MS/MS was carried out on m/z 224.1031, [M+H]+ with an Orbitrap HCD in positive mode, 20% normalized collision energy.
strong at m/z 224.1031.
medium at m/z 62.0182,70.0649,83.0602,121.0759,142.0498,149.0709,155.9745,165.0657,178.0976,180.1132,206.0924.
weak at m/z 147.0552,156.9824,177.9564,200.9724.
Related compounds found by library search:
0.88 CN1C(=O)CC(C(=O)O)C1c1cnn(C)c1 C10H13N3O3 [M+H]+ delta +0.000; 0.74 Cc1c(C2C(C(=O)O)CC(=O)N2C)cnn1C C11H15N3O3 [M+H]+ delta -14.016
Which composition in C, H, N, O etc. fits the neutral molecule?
C10H13N3O3
What's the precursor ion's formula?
C10H14N3O3+
Which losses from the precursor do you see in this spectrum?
H2O (water) to 206.0924, CO2 (carbon dioxide) to 180.1132, CH2O2 (formic acid (or H2O + CO)) to 178.0976
Which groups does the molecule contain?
carboxylic acid, lactam, pyrazole
Can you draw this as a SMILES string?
CN1C(=O)CC(C(=O)O)C1c1ccnn1C
